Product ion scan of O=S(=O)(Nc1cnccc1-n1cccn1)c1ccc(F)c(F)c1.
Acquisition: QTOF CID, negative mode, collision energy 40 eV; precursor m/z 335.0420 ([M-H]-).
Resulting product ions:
93.014 4
113.022 100
129.016 11
131.049 5
132.057 97
157.052 68
159.068 57
176.982 69
203.042 12
244.068 7
267.004 9
335.041 53
